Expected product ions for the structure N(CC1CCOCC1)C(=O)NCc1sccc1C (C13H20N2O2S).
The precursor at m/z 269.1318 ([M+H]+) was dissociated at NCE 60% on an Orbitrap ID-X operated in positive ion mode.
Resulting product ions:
* MZ: 43.0177; intensity: 0.02
* MZ: 44.9792; intensity: 0.05
* MZ: 67.0539; intensity: 0.10
* MZ: 69.0696; intensity: 0.05
* MZ: 78.0461; intensity: 0.02
* MZ: 79.0539; intensity: 0.03
* MZ: 81.0696; intensity: 0.10
* MZ: 95.0488; intensity: 0.07
* MZ: 99.0801; intensity: 0.16
* MZ: 111.0260; intensity: 1.00
